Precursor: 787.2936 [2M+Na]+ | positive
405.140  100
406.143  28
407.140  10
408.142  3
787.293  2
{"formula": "C22H23FN2OS", "precursor_ion": "C44H46F2N4NaO2S2+", "fragments": "405.140 C22H23FN2NaOS+", "instrument": "Bruker timsTOF Pro 2", "collision_energy": "20/40/60 eV combined", "ccs": "265.7"}
